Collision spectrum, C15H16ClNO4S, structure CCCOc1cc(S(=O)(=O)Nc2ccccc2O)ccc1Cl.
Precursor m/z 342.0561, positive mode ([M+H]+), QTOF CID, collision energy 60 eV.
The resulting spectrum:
BIG PEAKS, 30-100% at m/z 109.053 [C6H7NO+]	99.000 [C5H4Cl+].
MID-SIZE PEAKS, 5-30% at m/z 126.995 [C6H4ClO+]	108.044 [C6H6NO+]	91.018 [C6H3O+]	80.050 [C5H6N+]	72.984.
